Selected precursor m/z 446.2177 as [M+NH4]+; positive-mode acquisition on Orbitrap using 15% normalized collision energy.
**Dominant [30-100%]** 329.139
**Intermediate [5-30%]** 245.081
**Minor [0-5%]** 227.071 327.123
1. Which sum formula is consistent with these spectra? C24H28O7
2. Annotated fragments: 329.139 C19H21O5+; 245.081 C14H13O4+
3. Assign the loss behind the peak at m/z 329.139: C5H11NO2
4. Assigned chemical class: Phenylpropanoids and polyketides > Coumarins and derivatives > Pyranocoumarins
5. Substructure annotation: ester, benzene ring
6. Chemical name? [8,8-dimethyl-10-(3-methylbut-2-enoyloxy)-2-oxo-9,10-dihydropyrano[2,3-f]chromen-9-yl] 3-methylbutanoate
7. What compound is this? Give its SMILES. CC(C)=CC(=O)OC1c2c(ccc3ccc(=O)oc23)OC(C)(C)C1OC(=O)CC(C)C
8. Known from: Glehnia littoralis
